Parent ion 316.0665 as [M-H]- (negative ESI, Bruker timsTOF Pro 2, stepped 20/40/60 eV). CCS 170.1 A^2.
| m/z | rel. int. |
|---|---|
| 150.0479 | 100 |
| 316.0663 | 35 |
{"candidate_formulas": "C16H13ClFN3O (+2.1 ppm), C9H10ClF2N9 (+6.9 ppm), C11H15F4NO3S (+9.1 ppm); 57 CHNOPSFCl formulas within 10 ppm", "formula": "C16H13ClFN3O", "precursor_ion": "C16H12ClFN3O-", "fragments": "150.0479 C7H5FN3-", "smiles": "O=C(CCc1ccccc1Cl)Nc1nc2ccc(F)cc2[nH]1"}
